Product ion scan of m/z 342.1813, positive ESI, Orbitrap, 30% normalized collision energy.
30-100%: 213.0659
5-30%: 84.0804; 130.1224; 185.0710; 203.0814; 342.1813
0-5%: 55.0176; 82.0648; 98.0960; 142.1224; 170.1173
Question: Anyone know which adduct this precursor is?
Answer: [M+H]+
Question: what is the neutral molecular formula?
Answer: C19H23N3O3
Question: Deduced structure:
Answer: CCOC1CCCN(C(=O)Cn2cnc(-c3ccccc3)cc2=O)C1
